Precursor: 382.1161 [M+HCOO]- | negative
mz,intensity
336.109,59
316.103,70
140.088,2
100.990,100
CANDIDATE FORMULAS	C13H20FNO8 (+1.8 ppm), C14H19ClF3N3O (+3.0 ppm), C12H15F4N5O2 (+5.1 ppm); 60 CHNOPSFCl formulas within 10 ppm
FORMULA	C14H19ClF3N3O
PRECURSOR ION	C15H20ClF3N3O3-
FRAGMENTS	336.109 C14H18ClF3N3O-, 316.103 C14H17ClF2N3O-, 100.990 C3H2ClN2-
RDBE	5
GROUPS	amide, pyrazole, trifluoromethyl, aryl chloride
SMILES	O=C(CCn1cc(Cl)cn1)NC1CCCCC1CC(F)(F)F
INSTRUMENT	Bruker timsTOF Pro 2
COLLISION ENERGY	stepped 20/40/60 eV
CCS	193.6
